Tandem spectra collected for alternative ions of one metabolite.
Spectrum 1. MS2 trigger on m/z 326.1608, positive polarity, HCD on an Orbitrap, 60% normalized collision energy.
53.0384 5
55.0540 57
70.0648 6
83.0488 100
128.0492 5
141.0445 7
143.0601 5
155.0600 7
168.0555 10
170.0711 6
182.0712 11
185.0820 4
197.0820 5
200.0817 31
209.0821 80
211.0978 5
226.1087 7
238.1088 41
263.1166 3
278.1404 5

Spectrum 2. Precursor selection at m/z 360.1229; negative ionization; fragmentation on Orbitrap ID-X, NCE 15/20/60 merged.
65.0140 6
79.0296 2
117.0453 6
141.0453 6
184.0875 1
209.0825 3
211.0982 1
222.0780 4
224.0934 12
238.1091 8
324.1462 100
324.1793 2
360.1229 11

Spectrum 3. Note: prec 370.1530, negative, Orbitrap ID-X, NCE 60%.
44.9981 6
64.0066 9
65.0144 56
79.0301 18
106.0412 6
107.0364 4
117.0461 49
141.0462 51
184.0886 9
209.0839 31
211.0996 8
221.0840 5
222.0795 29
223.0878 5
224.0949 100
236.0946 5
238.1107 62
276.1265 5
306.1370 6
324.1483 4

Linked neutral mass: 325.1535 from 326.1608 as [M+H]+, 325.1535 from 360.1229 as [M+Cl]-, 325.1548 from 370.1530 as [M+HCOO]-
{"formula": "C17H19N5O2", "fragments": "from the [M+Cl]- precursor, 324.1462 C17H18N5O2-, 238.1091 C13H12N5-, 224.0934 C12H10N5-, 222.0780 C12H8N5-, 209.0825 C12H9N4-", "smiles": "Cc1nc(NCC2(O)CCOC2)c2cnn(-c3ccccc3)c2n1"}
